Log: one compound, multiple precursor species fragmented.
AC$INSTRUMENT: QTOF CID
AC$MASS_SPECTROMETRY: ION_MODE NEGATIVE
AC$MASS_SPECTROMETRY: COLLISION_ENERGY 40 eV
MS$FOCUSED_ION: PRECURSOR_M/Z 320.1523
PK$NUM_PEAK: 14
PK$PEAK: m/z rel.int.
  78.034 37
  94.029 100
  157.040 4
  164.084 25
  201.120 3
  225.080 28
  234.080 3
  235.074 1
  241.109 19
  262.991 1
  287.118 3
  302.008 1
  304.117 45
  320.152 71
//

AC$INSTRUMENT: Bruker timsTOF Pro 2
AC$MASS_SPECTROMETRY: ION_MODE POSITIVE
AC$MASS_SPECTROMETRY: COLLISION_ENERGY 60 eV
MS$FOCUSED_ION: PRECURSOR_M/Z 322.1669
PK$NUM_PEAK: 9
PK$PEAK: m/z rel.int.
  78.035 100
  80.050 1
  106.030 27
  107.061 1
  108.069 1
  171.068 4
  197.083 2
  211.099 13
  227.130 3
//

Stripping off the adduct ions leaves 321.1596 from 320.1523 as [M-H]-; 321.1596 from 322.1669 as [M+H]+.
{"formula": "C18H19N5O", "fragments": "from the [M-H]- precursor, 241.109 C13H13N4O-, 225.080 C12H9N4O-, 164.084 C8H10N3O-, 78.034 C5H4N-", "smiles": "CC(C)(C)c1cc(NC(=O)c2cccnc2)n(-c2ccccn2)n1"}
